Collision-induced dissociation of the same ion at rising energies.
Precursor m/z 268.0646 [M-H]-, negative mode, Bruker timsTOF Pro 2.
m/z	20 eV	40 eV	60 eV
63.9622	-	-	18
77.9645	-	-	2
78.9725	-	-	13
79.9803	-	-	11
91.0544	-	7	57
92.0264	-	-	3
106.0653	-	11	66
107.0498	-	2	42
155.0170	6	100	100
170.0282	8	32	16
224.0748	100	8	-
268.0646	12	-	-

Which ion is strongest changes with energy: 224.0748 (C11H14NO2S-) at the low end, 155.0170 (C7H7O2S-) at the high end.
FORMULA	C12H15NO4S
SMILES	Cc1cccc(S(=O)(=O)N2CCC(C(=O)O)C2)c1
